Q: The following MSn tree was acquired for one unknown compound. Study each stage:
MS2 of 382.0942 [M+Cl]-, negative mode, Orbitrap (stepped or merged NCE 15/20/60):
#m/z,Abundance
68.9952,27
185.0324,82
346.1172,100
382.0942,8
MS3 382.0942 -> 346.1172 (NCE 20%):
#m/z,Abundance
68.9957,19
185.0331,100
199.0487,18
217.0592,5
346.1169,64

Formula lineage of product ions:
C18H16ClF3N3O- -(ClH)-> C18H15F3N3O-
- Based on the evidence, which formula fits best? C18H16F3N3O
- Resolved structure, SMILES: Cc1cc(C)cc(NC(=O)Cn2c(C(F)(F)F)nc3ccccc32)c1
- Structure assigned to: N-(3,5-dimethylphenyl)-2-[2-(trifluoromethyl)-1H-benzimidazol-1-yl]acetamide
